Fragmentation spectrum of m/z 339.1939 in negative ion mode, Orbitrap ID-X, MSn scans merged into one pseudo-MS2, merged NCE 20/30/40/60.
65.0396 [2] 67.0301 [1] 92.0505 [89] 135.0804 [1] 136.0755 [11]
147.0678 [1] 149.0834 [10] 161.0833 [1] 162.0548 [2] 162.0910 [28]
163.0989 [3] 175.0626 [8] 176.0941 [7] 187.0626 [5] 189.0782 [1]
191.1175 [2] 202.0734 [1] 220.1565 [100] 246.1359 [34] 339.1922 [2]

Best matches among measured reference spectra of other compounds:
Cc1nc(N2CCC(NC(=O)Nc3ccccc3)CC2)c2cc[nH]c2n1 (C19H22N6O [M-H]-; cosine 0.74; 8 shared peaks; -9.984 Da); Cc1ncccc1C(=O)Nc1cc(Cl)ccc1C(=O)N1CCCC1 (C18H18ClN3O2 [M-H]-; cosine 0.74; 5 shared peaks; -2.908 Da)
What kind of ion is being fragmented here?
[M-H]-
Formula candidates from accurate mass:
C18H24N6O (+0.1 ppm), C10H28N8O3S (+2.0 ppm), C16H29N4O2P (-4.8 ppm); 18 CHNOPSFCl formulas within 5 ppm
Elemental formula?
C18H24N6O
Annotate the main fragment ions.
246.1359 C12H16N5O-, 220.1565 C11H18N5-, 92.0505 C6H6N-
What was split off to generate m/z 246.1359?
C6H7N
SMILES:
Cc1nc(N2CCN(C)CC2)nc(C)c1NC(=O)Nc1ccccc1
